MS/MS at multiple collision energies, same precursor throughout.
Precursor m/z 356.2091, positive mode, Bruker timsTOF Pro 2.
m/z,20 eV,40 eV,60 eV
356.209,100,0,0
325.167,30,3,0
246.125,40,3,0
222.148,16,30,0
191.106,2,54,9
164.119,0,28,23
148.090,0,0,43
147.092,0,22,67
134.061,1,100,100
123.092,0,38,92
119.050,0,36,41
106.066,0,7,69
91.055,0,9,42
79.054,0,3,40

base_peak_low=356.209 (C19H26N5O2+); base_peak_high=134.061 (C8H8NO+)
ADDUCT	[M+H]+
FORMULA	C19H25N5O2
SMILES	Cc1nn(C)c(C)c1C1C(NCc2cccc(C(N)=O)c2)CC(=O)N1C
